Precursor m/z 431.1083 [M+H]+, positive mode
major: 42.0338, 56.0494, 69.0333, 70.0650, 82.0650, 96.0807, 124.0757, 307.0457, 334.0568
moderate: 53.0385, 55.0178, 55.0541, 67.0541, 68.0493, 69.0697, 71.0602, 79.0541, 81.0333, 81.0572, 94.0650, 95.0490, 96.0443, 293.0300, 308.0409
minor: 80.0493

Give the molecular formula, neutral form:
C21H17ClF2N4O2
Give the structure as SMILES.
C=CC(=O)N1CCN(c2ncnc3c(F)c(-c4c(O)cccc4F)c(Cl)cc23)CC1
Instrument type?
Orbitrap ID-X
Which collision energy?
NCE 60
